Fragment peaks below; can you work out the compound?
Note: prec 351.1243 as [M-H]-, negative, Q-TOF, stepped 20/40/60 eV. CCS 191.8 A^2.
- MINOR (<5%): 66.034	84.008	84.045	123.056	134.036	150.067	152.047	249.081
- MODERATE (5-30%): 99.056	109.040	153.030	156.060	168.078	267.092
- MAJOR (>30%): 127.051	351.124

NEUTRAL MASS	352.1318
PRECURSOR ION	C14H19N6O3S-
FRAGMENTS	267.092 C11H15N4O2S-; 127.051 C5H7N2O2-; 109.040 C5H5N2O-
FORMULA	C14H20N6O3S
RDBE	8
GROUPS	alcohol, urea, pyrrolidine
SMILES	Cc1noc(C2CC(O)CN2C(=O)Nc2nnc(C(C)(C)C)s2)n1
